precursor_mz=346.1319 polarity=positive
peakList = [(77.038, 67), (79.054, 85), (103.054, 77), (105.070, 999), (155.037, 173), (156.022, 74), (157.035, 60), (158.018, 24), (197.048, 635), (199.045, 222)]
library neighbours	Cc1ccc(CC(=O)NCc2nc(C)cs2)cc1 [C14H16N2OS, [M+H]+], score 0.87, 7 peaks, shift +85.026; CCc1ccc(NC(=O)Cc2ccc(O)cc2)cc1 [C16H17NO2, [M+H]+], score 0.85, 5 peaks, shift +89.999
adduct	[M+H]+
formula	C18H20ClN3O2
smiles	CC(=O)Nc1ccc(NCC(=O)NC(C)c2ccccc2)c(Cl)c1
instrument	Bruker timsTOF Pro 2
collision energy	40 eV
ccs	189.6
